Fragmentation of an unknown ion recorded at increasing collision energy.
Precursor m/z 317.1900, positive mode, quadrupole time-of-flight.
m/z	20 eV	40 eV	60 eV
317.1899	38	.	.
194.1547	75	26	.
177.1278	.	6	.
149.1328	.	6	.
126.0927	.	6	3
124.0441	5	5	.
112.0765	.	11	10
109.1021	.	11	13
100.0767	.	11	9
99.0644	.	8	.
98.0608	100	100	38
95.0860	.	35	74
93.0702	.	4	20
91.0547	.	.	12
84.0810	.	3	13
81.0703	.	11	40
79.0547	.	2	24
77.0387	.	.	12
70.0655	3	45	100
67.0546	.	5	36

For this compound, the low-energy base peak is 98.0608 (C5H8NO+) and the high-energy base peak is 70.0655 (C4H8N+).
- Precursor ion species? [M+H]+
- Fragment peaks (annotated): 194.1547 C12H20NO+; 112.0765 C6H10NO+; 109.1021 C8H13+; 100.0767 C5H10NO+; 98.0608 C5H8NO+; 95.0860 C7H11+; 93.0702 C7H9+; 91.0547 C7H7+
- Provide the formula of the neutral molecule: C15H28N2O3S
- What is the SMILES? CS(=O)(=O)CCNC(=O)N1CCCC1CC1CCCCC1
